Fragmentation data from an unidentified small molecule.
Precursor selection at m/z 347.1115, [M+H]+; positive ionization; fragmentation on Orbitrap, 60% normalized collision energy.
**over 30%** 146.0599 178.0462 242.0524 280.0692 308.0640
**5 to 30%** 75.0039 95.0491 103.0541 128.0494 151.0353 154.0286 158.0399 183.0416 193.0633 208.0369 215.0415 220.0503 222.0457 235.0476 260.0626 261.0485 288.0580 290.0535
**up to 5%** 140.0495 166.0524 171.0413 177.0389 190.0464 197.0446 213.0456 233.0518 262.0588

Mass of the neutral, [M+H]+ basis: 347.1115 - 1.0073 = 346.1042 Da
Filtering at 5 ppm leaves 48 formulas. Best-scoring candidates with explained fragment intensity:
C17H13F3N4O +0.2 ppm, 78%
C15H10N10O +0.9 ppm, 69%
C13H20FN4O2PS +3.9 ppm, 80%
Result: C17H13F3N4O (+0.2 ppm, RDBE 12). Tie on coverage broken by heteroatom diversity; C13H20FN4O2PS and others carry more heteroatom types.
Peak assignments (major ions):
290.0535 C14H7F3N3O+, loss of C3H7N
262.0588 C13H7F3N3+, loss of C4H7NO
242.0524 C13H6F2N3+, loss of C4H8FNO
222.0457 C13H5FN3+, loss of C4H9F2NO
220.0503 C13H6N3O+, loss of C4H8F3N
193.0633 C12H7N3+, loss of C5H7F3NO
Substructure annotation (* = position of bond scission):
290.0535 *C(=O)c1cnn2c(C(F)(F)F)cc(-c3ccccc3)nc12
262.0588 *c1cnn2c(C(F)(F)F)cc(-c3ccccc3)nc12
220.0503 *C(=O)c1cnn2c(*)cc(-c3ccccc3)nc12
193.0633 *c1cnn2c(*)cc(-c3ccccc3)nc12
Hence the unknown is C=CCNC(=O)c1cnn2c(C(F)(F)F)cc(-c3ccccc3)nc12, corresponding to C17H13F3N4O.
